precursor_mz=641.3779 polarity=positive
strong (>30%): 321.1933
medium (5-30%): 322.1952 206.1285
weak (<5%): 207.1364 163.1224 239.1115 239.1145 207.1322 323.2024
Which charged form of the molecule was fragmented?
[2M+H]+
Neutral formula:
C16H24N4O3
Unsaturation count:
7
2D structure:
O=C(Nc1cn(C)nc1C1CCCCC1)NC1CC(C(=O)O)C1
Instrument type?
Bruker timsTOF Pro 2
Energy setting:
stepped 20/40/60 eV
CCS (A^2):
262.5
